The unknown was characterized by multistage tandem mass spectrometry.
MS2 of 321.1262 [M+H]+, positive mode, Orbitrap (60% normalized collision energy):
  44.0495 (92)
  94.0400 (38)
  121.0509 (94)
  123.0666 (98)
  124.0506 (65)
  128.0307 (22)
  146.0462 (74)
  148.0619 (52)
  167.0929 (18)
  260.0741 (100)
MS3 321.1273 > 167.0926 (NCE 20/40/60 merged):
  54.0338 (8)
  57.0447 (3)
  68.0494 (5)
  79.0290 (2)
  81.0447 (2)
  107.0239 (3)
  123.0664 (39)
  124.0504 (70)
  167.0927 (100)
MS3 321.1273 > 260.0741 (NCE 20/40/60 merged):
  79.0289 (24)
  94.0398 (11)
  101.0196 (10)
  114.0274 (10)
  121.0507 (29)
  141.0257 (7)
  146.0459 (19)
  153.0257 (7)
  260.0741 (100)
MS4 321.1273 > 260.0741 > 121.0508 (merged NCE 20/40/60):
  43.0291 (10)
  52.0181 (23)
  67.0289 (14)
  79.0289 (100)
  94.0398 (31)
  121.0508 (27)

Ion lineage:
C14H15F2N6O+ -(C2H7NO)-> C12H8F2N5+
Which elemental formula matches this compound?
C14H14F2N6O
What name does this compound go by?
2-((6-((3,4-difluorophenyl)amino)-1-methyl-1H-pyrazolo[3,4-d]pyrimidin-4-yl)amino)ethanol
Please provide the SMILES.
c12nc(Nc3ccc(F)c(F)c3)nc(NCCO)c1cnn2C
